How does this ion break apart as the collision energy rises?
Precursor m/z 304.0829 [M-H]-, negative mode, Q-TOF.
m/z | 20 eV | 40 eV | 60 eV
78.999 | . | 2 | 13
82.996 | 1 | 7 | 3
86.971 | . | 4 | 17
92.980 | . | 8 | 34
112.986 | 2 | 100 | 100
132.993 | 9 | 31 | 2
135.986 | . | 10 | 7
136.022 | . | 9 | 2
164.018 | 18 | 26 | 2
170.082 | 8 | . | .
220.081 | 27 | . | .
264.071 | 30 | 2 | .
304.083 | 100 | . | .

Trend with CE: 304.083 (C13H16F2NO3S-) dominant early, 112.986 (C5H2FS-) dominant late.
fragments	264.071 C13H14NO3S-; 220.081 C12H14NOS-; 164.018 C8H6NOS-; 132.993 C5H3F2S-; 112.986 C5H2FS-; 92.980 C5HS-
formula	C13H17F2NO3S
smiles	O=C(NCCC1(O)CCCOC1)c1ccsc1C(F)F
name	2-(difluoromethyl)-N-[2-(3-hydroxyoxan-3-yl)ethyl]thiophene-3-carboxamide
